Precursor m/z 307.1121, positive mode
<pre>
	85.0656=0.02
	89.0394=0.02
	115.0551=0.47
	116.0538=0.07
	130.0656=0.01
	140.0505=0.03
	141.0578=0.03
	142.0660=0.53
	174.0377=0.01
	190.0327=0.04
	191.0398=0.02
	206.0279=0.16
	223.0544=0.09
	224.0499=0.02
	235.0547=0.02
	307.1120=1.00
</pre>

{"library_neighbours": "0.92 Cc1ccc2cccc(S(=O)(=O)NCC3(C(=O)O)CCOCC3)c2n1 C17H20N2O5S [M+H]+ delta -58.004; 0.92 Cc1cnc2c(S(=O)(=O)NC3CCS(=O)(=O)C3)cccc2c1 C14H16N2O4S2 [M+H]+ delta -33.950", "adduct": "[M+H]+", "candidate_formulas": "C15H15F5O (+1.7 ppm), C13H12F2N6O (+2.5 ppm), C15H18N2O3S (+3.3 ppm), C13H20F2N2S2 (+4.0 ppm); 54 CHNOPSFCl formulas within 10 ppm", "formula": "C15H18N2O3S", "precursor_ion": "C15H19N2O3S+", "groups": "sulfonamide; benzene ring; pyridine", "smiles": "Cc1cnc2c(S(=O)(=O)NCC3CCCO3)cccc2c1", "instrument": "Bruker timsTOF Pro 2", "collision_energy": "stepped 20/40/60 eV", "ccs": "165.0"}
